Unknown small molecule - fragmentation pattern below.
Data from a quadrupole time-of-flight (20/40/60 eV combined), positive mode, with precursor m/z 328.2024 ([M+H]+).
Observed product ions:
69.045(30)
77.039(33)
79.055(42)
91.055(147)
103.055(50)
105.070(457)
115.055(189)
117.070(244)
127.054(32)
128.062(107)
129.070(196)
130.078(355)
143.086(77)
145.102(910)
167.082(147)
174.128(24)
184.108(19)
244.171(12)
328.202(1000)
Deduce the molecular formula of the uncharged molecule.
C19H25N3O2
Output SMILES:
Cc1noc(C2OCCC2CNC2CC(c3ccccc3C)C2)n1
